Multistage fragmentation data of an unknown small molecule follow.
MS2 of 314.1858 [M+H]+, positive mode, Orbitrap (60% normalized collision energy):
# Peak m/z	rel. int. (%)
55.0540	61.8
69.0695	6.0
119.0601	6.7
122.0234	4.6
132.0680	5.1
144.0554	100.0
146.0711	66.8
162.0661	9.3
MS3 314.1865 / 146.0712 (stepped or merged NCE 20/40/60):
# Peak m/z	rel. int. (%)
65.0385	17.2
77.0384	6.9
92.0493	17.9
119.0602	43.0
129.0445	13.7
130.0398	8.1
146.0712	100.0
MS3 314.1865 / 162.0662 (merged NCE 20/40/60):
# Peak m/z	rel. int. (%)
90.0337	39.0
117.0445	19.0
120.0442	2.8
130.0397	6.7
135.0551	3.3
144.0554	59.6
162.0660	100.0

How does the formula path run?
C18H24N3O2+, minus C10H16O2 gives C8H8N3+
C18H24N3O2+, minus C10H16O gives C8H8N3O+
Question: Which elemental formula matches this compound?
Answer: C18H23N3O2
Question: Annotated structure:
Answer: CCOC(=O)c1nc2ccccc2nc1NC1CCC(C)CC1
